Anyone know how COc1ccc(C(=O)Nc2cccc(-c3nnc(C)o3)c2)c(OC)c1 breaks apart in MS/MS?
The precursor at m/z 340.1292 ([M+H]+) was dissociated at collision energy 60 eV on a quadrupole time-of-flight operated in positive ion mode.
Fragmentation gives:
165.055	100
150.032	22
135.045	16
122.037	65
107.013	27
92.026	12
79.019	8
77.040	20
